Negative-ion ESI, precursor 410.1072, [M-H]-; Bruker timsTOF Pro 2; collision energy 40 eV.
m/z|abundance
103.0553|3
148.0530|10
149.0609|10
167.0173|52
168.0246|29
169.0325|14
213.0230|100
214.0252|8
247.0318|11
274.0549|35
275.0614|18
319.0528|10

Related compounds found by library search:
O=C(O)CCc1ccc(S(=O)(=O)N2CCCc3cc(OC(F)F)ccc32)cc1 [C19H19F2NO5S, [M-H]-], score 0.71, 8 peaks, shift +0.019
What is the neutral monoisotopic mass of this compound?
411.1140
Which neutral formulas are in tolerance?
C22H21NO5S (+1.1 ppm), C15H24ClF5NO2P (-2.1 ppm), C19H23ClFN3O2S (-9.4 ppm); 185 CHNOPSFCl formulas within 10 ppm
Neutral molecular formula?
C22H21NO5S
SMILES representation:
O=C(O)CCc1ccc(S(=O)(=O)Nc2ccc(OCc3ccccc3)cc2)cc1
